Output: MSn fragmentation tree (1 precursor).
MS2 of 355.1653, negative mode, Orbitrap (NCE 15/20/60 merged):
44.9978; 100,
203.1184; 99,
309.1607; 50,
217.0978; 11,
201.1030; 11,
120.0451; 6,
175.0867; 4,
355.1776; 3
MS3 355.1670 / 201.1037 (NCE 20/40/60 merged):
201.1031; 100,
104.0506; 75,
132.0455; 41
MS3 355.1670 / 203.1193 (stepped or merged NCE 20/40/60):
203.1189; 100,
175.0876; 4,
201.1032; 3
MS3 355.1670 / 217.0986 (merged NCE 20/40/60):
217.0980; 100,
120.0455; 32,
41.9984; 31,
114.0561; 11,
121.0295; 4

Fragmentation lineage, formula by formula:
C20H23N2O4-, minus C8H10O3 gives C12H13N2O-
C20H23N2O4-, minus C8H8O3 gives C12H15N2O-
C20H23N2O4-, minus C8H10O2 gives C12H13N2O2-
Ionization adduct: [M+HCOO]-
What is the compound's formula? C19H22N2O2
Annotation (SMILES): O=C(NC(c1ccccc1)C(O)c1ccccc1)C1CCCN1
